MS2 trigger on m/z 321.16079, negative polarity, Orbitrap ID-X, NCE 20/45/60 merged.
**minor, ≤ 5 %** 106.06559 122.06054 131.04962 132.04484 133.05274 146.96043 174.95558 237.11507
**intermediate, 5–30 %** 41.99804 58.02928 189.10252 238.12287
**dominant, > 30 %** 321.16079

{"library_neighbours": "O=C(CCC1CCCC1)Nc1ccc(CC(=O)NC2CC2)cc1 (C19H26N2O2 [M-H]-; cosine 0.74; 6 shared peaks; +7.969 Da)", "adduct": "[M-H]-", "formula": "C20H22N2O2", "diagnostic_ions": "41.99804 = cyanate", "smiles": "O=C(CCc1ccccc1)Nc1ccc(CC(=O)NC2CC2)cc1"}
